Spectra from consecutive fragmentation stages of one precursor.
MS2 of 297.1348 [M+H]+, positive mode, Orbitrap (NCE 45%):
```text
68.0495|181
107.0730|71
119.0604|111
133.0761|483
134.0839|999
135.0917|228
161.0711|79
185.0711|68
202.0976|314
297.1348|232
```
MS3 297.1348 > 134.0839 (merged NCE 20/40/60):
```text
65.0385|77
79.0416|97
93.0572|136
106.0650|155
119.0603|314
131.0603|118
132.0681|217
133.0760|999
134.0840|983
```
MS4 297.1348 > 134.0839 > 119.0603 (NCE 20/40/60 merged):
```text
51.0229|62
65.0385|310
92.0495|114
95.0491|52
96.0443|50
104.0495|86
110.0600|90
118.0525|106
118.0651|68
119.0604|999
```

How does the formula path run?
C16H17N4O2+ -(C8H7N2O2)-> C8H10N2+ -(CH3)-> C7H7N2+
FORMULA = C16H16N4O2
SMILES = O=C(c1cc(=O)[nH]c(C2CC2)n1)N1CCCc2ncccc21
